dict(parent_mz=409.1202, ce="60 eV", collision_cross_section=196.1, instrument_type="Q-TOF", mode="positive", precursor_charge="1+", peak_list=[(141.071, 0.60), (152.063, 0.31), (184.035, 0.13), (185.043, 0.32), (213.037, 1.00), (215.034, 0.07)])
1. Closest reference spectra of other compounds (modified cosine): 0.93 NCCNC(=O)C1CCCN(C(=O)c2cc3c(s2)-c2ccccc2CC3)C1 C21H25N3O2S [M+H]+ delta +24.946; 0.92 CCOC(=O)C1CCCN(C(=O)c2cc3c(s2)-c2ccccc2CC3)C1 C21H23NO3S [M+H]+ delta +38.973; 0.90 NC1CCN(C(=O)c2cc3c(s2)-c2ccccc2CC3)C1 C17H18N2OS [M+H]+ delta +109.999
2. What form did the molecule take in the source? [M+H]+
3. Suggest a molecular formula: C20H19F3N2O2S
4. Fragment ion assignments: 213.037 C13H9OS+
5. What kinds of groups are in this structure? amide; benzene ring; pyrrolidine; thiophene; trifluoromethyl
6. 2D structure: C1CCN(C(=O)c2cc3c(s2)-c2ccccc2CC3)C1C(=O)NCC(F)(F)F
